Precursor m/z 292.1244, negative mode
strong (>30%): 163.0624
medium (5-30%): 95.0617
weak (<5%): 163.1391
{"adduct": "[M-H]-", "formula": "C13H19N5OS", "precursor_ion": "C13H18N5OS-", "name": "1,3-dimethyl-N-[5-(pentan-3-yl)-1,3,4-thiadiazol-2-yl]-1H-pyrazole-5-carboxamide", "smiles": "CCC(CC)c1nnc(NC(=O)c2cc(C)nn2C)s1", "instrument": "Bruker timsTOF Pro 2", "collision_energy": "40 eV", "ccs": "176.5"}
